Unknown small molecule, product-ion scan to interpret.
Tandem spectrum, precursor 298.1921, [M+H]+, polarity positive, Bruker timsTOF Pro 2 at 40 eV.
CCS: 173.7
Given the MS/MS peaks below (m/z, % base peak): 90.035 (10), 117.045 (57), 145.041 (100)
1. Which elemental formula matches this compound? C18H23N3O
2. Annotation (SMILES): O=C(c1cccc2[nH]ncc12)N(CC1CCCCC1)C1CC1
3. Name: N-(cyclohexylmethyl)-N-cyclopropyl-1H-indazole-4-carboxamide
